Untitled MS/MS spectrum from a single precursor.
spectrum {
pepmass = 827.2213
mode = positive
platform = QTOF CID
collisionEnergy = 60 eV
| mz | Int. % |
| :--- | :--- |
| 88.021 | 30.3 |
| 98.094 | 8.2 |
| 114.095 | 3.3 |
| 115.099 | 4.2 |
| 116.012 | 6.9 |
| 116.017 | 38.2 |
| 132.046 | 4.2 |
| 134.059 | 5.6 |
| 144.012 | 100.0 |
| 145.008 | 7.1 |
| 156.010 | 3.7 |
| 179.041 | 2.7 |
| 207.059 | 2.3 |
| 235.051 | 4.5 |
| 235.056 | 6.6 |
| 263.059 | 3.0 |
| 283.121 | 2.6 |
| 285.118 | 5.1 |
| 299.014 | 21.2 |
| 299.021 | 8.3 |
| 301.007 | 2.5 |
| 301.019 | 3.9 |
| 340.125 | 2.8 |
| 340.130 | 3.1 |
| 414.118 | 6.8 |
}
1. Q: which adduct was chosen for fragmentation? [2M+H]+
2. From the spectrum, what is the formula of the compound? C17H23N3O5S2
3. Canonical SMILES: CC1CN(S(=O)(=O)c2ccc(NC(=O)CN3CSCC3=O)cc2)CC(C)O1
